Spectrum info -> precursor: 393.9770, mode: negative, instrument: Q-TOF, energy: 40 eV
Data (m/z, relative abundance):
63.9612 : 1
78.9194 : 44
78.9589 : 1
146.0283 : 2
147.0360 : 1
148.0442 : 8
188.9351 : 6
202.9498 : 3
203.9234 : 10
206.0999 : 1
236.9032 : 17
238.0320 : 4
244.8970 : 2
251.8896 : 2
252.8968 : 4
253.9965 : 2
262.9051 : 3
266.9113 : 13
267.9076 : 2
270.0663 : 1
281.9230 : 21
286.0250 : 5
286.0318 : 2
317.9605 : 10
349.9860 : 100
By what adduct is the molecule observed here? [M-H]-
Give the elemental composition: C13H15BrFNO5S
Which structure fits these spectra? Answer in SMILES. C1CC(C(=O)O)CN(S(=O)(=O)c2cc(F)c(Br)cc2OC)C1
